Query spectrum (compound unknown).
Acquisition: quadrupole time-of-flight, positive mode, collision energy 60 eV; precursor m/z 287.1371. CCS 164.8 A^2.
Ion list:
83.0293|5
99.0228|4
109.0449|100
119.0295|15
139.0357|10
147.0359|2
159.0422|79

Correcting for [M+H]+, the parent compound comes out at 287.1371 - 1.0073 = 286.1298 Da.
Candidates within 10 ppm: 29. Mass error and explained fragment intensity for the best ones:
C9H15FN8O2 -1.3 ppm, 97%
C14H17F3N2O +1.8 ppm, 98%
C8H22N4O5S -4.4 ppm, 91%
C17H16F2N2 +5.8 ppm, 64%
Same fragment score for C14H17F3N2O and C9H15FN8O2; reported formula C14H17F3N2O (error +1.8 ppm, RDBE 6).
Interpretation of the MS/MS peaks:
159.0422 C8H6F3+, loss of C6H12N2O
139.0357 C8H5F2+, loss of C6H13FN2O
119.0295 C8H4F+, loss of C6H14F2N2O
109.0449 C7H6F+, loss of C7H12F2N2O
Structural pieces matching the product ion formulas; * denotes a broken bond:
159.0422 *Cc1ccc(C(F)(F)F)cc1
ID: O=C(NCc1ccc(C(F)(F)F)cc1)NC1CCCC1  FORMULA: C14H17F3N2O
